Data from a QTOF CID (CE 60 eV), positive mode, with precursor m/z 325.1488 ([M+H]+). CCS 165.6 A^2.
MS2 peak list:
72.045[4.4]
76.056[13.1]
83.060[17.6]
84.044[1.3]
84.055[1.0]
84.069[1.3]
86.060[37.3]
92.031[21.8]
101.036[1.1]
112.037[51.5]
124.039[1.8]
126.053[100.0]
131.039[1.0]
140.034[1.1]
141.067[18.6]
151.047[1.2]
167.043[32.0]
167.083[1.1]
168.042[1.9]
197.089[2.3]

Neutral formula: C12H19F3N4O3. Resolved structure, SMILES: CN(C)C(=O)CN(CC(=O)NC(=O)NC1CC1)CC(F)(F)F.
